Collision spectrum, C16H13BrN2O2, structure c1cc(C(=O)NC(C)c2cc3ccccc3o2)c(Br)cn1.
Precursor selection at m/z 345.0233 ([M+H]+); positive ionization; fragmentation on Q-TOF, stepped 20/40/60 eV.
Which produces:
dominant [>30%]: [79.0415, 145.0651, 157.9602, 200.9666, 345.0239]
intermediate [5-30%]: [78.0340, 91.0541, 94.0524, 115.0554, 117.0703, 160.0760, 172.9705]
minor [<5%]: [97.0101, 119.0605]
Collision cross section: 174.7
